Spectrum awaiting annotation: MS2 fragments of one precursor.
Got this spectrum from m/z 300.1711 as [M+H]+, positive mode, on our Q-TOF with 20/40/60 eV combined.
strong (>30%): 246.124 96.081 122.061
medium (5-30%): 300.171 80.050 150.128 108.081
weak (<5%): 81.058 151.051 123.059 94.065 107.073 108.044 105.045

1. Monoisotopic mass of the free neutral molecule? 299.1634
2. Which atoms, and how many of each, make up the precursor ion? C17H22N3O2+
3. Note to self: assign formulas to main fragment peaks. 246.124 C13H16N3O2+, 122.061 C7H8NO+, 108.081 C7H10N+, 96.081 C6H10N+, 80.050 C5H6N+
4. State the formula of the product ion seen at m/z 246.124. C13H16N3O2+
5. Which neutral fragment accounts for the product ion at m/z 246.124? C4H6
6. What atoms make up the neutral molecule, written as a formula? C17H21N3O2
7. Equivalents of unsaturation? 9
8. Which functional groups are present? amide, pyridine
9. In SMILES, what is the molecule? Cn1c(C)ccc1C(=O)NCc1ccnc(OCC2CC2)c1
